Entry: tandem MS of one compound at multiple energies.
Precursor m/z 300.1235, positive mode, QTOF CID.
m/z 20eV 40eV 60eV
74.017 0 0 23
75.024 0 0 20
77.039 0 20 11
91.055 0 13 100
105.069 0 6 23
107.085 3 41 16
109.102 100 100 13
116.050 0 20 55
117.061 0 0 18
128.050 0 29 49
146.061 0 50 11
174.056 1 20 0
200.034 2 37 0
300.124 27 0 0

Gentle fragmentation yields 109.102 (C8H13+) as the main ion, while stronger fragmentation makes 91.055 (C7H7+) the main ion.
Adduct: [M+H]+
Fragments: 200.034 C11H6NO3+, 174.056 C10H8NO2+, 146.061 C9H8NO+, 128.050 C9H6N+, 116.050 C8H6N+, 109.102 C8H13+, 107.085 C8H11+, 105.069 C8H9+
Formula: C17H17NO4
Class: Benzenoids / Benzene and substituted derivatives
Smiles: CC1=CC(C)C2C(=O)N(c3ccc(C(=O)O)cc3)C(=O)C2C1
